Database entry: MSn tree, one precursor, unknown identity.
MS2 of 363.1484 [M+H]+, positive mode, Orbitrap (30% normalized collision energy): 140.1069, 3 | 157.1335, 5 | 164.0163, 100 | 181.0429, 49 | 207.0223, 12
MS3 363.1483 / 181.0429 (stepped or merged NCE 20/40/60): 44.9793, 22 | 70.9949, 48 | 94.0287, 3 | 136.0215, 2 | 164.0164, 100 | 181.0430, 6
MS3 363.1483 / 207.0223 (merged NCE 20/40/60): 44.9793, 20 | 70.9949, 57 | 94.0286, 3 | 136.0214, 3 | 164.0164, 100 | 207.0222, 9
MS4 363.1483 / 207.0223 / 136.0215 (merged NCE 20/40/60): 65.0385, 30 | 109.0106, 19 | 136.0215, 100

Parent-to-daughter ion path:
C17H23N4O3S+, minus C9H14N2O2 gives C8H9N2OS+
C17H23N4O3S+, minus C8H16N2O gives C9H7N2O2S+, minus C2HNO2 gives C7H6NS+
1. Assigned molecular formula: C17H22N4O3S
2. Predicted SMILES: CC(=O)N1CCC(CNC(=O)NCc2csc(-c3ccco3)n2)CC1
